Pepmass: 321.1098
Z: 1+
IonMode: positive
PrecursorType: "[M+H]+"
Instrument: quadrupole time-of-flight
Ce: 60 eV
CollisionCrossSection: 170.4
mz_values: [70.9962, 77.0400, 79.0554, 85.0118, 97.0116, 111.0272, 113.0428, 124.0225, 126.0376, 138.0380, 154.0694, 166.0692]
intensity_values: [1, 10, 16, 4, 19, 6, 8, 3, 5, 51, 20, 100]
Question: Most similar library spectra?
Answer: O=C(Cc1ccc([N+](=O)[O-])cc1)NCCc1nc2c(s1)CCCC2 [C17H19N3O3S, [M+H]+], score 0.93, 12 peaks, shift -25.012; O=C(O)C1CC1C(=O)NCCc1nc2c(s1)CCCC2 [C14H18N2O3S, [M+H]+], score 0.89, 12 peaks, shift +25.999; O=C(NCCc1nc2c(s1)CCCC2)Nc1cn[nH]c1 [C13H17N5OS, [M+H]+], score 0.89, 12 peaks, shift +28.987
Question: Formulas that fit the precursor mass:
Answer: C12H17FN2O7 (+1.7 ppm), C16H20N2OS2 (+2.6 ppm), C8H22ClN4O5P (+2.8 ppm), C15H17ClN4O2 (-4.6 ppm); 70 CHNOPSFCl formulas within 10 ppm
Question: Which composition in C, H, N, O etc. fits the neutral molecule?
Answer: C16H20N2OS2
Question: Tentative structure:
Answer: c12sc(CCNC(=O)CCc3ccsc3)nc1CCCC2
